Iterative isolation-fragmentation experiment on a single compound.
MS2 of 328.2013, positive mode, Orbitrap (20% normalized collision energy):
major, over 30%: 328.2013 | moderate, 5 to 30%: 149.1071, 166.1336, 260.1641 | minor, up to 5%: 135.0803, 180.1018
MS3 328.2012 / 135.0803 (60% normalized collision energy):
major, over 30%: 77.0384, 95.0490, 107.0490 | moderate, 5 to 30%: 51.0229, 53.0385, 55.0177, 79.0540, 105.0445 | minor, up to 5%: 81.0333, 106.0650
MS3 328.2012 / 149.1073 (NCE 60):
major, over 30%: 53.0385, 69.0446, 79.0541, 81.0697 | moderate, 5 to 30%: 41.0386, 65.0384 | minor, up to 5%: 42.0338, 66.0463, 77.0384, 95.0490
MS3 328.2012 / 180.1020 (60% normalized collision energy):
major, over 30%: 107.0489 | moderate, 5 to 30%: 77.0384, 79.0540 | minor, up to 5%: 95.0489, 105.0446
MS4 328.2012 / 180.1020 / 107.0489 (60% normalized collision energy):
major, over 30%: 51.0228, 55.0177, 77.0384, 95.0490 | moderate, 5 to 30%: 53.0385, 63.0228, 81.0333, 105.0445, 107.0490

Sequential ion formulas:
C19H26N3O2+, minus C10H15N3O gives C9H11O+
C19H26N3O2+, minus C10H13NO2 gives C9H13N2+
C19H26N3O2+, minus C9H12N2 gives C10H14NO2+, minus C3H7NO gives C7H7O+
Q: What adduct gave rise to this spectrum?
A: [M+H]+
Q: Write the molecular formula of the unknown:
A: C19H25N3O2
Q: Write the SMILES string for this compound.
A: CCOc1ccc(CC(=O)NC2CCC(n3cccn3)CC2)cc1
